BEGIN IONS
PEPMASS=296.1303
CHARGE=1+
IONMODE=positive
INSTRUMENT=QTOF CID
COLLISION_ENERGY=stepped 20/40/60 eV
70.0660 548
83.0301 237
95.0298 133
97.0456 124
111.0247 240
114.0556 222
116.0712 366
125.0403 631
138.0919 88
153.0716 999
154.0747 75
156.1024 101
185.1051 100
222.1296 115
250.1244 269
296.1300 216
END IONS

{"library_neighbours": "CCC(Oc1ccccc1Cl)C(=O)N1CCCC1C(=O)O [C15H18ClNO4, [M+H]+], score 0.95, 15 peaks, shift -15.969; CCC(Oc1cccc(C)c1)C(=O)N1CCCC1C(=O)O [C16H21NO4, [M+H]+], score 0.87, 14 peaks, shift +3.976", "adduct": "[M+H]+", "neutral_mass": "295.1220", "formula": "C15H18FNO4", "fragments": "250.1244 C14H17FNO2+, 153.0716 C9H10FO+, 125.0403 C7H6FO+, 116.0712 C5H10NO2+, 70.0660 C4H8N+", "smiles": "C(=O)(O)C1CCCN1C(=O)C(CC)Oc1ccccc1F"}
